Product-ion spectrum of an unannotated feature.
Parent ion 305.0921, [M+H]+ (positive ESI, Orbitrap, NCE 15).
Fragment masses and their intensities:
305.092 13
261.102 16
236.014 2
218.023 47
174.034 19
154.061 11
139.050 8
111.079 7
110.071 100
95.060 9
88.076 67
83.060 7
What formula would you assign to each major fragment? 218.023 C6H8N3O4S+, 110.071 C5H8N3+, 88.076 C4H10NO+
Write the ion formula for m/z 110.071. C5H8N3+
Write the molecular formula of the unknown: C10H16N4O5S
Hydrogen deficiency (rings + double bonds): 5
Q: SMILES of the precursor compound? Cn1nccc1C(NS(=O)(=O)N1CCOCC1)C(=O)O
